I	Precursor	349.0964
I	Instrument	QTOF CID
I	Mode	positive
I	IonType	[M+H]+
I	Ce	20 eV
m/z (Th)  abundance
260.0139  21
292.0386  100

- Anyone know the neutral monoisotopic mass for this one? 348.0892
- Candidate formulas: C15H16N4O4S (-0.3 ppm), C9H15F3N4O7 (-0.5 ppm), C10H19F2N2O7P (-1.9 ppm), C12H14F2N4O6 (+2.8 ppm), C9H18F2N4O6S (-6.9 ppm); 107 CHNOPSFCl formulas within 10 ppm
- Write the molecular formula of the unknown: C15H16N4O4S
- Give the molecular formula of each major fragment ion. 292.0386 C12H10N3O4S+; 260.0139 C11H6N3O3S+
- Best-matching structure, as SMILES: C=CCNC(=O)CSc1nc2nc(C)cc(C(=O)OC)c2c(=O)[nH]1
